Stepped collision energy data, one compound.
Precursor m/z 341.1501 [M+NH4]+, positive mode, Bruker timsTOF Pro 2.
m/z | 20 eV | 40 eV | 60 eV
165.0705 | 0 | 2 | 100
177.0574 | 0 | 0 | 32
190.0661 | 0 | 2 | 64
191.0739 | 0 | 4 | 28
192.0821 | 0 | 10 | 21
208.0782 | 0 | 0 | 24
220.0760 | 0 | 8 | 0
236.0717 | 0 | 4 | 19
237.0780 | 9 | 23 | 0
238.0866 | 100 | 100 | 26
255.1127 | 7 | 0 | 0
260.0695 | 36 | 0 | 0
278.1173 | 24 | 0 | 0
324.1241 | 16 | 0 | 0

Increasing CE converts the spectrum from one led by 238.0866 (C15H12NO2+) to one led by 165.0705 (C13H9+).
formula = C19H17NO4
smiles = CC(C)(Oc1cc2c(cc1-c1cccc(C#N)c1)CCO2)C(=O)O
name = 2-{[5-(3-cyanophenyl)-2,3-dihydro-1-benzofuran-6-yl]oxy}-2-methylpropanoic acid
